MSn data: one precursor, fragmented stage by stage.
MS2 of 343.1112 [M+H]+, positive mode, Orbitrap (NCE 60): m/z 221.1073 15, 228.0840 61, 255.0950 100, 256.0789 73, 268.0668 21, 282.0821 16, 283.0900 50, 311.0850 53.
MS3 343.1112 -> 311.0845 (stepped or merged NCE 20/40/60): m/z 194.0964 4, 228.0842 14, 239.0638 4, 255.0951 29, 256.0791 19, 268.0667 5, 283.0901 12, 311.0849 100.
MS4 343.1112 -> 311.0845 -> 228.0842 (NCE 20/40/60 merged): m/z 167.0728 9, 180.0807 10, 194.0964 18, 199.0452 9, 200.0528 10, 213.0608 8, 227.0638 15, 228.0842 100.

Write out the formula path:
C18H19N2O3S+ -(CH4O)-> C17H15N2O2S+
1. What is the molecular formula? C18H18N2O3S
2. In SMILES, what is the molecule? C1CCc2c(nc3sc(C(=O)OC)c(N)c3c2-c2ccc(C)o2)C1
3. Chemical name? methyl 3-amino-4-(5-methyl-2-furyl)-5,6,7,8-tetrahydrothieno[2,3-b]quinoline-2-carboxylate
